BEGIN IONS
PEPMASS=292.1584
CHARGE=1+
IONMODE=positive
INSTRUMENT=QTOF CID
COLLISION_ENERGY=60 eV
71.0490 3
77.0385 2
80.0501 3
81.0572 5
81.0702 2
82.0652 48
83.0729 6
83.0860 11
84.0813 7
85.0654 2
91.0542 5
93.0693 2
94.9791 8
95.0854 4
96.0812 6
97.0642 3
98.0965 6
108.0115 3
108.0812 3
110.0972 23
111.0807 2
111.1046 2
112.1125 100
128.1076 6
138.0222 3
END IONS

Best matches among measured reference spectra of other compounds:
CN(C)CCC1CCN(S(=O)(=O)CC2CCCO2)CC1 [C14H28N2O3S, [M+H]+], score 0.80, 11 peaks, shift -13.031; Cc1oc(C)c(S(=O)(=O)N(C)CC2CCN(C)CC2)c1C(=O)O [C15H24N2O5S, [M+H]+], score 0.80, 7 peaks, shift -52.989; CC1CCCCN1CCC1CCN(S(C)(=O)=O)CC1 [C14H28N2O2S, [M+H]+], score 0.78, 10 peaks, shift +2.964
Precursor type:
[M+H]+
Candidate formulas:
C12H23FN3O2P (-0.2 ppm), C11H19F2N5O2 (+1.5 ppm), C13H25NO4S (+2.4 ppm); 15 CHNOPSFCl formulas within 10 ppm
Neutral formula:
C13H25NO4S
Connectivity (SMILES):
COCC1CCCN(S(=O)(=O)CC2CCCO2)CC1
